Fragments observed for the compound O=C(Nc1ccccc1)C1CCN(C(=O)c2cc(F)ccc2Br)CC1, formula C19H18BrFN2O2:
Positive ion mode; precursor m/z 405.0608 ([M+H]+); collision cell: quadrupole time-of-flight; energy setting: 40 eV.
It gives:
200.935 100 C7H3BrFO+
284.009 12 C12H12BrFNO+
229.961 5 C8H6BrFNO+
172.940 4 C6H3BrF+
